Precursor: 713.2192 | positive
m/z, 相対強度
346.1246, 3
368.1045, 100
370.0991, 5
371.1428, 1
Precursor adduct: [2M+Na]+
exact_mass_neutral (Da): 345.1147
Provide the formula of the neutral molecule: C17H19N3O3S
Precursor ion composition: C34H38N6NaO6S2+
Calc. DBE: 10
Instrument: Bruker timsTOF Pro 2
Which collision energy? 20 eV
CCS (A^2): 258.6
